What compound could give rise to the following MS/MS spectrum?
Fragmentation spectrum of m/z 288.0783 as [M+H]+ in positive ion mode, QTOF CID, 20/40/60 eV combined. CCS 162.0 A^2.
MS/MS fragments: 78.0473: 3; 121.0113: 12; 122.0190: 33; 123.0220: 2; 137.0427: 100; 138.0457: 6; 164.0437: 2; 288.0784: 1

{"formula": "C12H12F3N3S", "groups": "aniline nitrogen, thioether, benzene ring, imidazole, trifluoromethyl", "smiles": "CSc1ccc(CNc2nc(C(F)(F)F)c[nH]2)cc1"}
